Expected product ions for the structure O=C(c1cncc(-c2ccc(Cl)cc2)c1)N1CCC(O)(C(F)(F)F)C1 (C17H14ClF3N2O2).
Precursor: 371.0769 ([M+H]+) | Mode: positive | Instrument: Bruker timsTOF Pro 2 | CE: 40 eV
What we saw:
Product m/z | 154.0651 | 155.0736 | 183.0687 | 188.0268 | 190.0423 | 218.0374 | 371.0777
INTENSITY | 24 | 137 | 21 | 30 | 138 | 999 | 547
annotation | C11H8N+ | - | - | - | C11H9ClN+ | - | C17H15ClF3N2O2+
CCS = 189.2
